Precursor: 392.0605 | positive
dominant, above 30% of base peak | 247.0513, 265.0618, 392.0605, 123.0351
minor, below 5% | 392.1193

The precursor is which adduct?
[M+H]+
Which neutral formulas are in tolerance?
C18H12ClF2N3O3 (-0.8 ppm), C12H12F6N3O3P (+3.0 ppm), C16H11F2N5O3S (-4.7 ppm), C15H19Cl2F4NS (-4.9 ppm); 96 CHNOPSFCl formulas within 5 ppm
Molecular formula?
C18H12ClF2N3O3
Identify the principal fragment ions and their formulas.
247.0513 C12H8FN2O3+
Putative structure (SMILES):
c1(OC)cc(=O)n(-c2ccc(F)cc2)nc1C(=O)Nc1ccc(F)c(Cl)c1
Instrument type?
Orbitrap ID-X
Collision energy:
NCE 20
